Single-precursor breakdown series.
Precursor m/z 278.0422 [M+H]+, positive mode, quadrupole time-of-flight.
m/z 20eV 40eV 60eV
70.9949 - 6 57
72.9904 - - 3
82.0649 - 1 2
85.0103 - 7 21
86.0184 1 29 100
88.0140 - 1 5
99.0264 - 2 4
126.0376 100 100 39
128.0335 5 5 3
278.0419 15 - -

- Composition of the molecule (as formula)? C12H11N3OS2
- 2D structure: Cc1nc(Cn2cnc3sccc3c2=O)sc1C
